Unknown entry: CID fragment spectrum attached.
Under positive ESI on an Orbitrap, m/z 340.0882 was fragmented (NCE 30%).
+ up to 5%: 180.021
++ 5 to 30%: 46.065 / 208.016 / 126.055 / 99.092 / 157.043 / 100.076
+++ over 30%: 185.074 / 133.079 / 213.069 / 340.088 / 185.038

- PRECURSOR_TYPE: [M+H]+
- Give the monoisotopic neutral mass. 339.0808
- Annotated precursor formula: C15H19ClN3O2S+
- Fragment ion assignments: 213.069 C9H13N2O2S+; 208.016 C10H7ClNO2+; 185.074 C8H13N2OS+; 185.038 C7H9N2O2S+; 133.079 C5H13N2S+; 126.055 C6H8NO2+; 99.092 C5H11N2+; 46.065 C2H8N+
- What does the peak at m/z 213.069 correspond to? C9H13N2O2S+
- What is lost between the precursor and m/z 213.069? C6H6ClN
- Identify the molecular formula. C15H18ClN3O2S
- Calc. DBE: 8
- Structural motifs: amide; lactam; thioether; benzene ring; aryl chloride
- Enter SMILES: CCN=C1SC(C(=O)Nc2ccc(Cl)cc2)CC(=O)N1CC
